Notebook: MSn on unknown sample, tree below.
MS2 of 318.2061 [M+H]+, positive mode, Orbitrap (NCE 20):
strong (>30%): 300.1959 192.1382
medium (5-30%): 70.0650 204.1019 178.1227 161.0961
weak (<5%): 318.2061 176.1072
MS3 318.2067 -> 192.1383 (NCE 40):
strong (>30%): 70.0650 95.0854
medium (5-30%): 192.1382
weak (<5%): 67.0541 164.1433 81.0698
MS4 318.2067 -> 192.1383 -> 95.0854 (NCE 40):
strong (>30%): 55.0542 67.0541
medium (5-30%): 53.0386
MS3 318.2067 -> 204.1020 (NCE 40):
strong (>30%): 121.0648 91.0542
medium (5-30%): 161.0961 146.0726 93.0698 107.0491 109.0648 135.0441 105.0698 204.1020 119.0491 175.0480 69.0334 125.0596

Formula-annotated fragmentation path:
C19H28NO3+ -(C7H10O2)-> C12H18NO+ -(C5H7NO)-> C7H11+
C19H28NO3+ -(C7H14O)-> C12H14NO2+
FORMULA: C19H27NO3
SMILES: COc1ccccc1C1CCCN1C(=O)CC1(O)CCCCC1
NAME: 2-(1-hydroxycyclohexyl)-1-[2-(2-methoxyphenyl)pyrrolidin-1-yl]ethan-1-one
